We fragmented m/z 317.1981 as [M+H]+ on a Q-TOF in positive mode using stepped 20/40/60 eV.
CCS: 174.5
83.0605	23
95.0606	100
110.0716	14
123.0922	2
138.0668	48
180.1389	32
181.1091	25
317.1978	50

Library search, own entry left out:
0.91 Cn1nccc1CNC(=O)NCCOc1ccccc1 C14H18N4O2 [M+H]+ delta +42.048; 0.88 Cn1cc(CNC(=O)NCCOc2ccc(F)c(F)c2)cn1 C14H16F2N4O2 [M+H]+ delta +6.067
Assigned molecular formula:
C17H24N4O2
What's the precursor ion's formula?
C17H25N4O2+
Main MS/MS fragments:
181.1091 C8H13N4O+, 180.1389 C11H18NO+, 138.0668 C6H8N3O+, 95.0606 C5H7N2+, 83.0605 C4H7N2+
2D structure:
CC(C)c1ccccc1OCCNC(=O)NCc1ccnn1C
Identity:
3-[(1-methyl-1H-pyrazol-5-yl)methyl]-1-{2-[2-(propan-2-yl)phenoxy]ethyl}urea
